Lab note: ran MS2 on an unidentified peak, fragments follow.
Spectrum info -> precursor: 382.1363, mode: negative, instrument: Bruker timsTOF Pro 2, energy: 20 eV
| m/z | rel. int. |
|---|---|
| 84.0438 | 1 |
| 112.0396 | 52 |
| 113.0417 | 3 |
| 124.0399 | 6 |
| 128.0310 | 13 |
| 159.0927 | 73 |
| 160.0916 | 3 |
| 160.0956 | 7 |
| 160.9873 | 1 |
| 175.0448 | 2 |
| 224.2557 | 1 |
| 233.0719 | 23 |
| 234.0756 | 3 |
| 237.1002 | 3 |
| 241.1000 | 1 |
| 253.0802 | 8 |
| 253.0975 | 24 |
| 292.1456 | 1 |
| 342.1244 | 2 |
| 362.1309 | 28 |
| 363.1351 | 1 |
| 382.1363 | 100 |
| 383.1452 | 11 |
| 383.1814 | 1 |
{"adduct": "[M-H]-", "formula": "C21H19F2N3O2", "groups": "amide, lactam, benzene ring, indole, aryl fluoride", "smiles": "CN(Cc1cc2ccccc2[nH]1)C(=O)C1CC(=O)N(c2c(F)cccc2F)C1"}
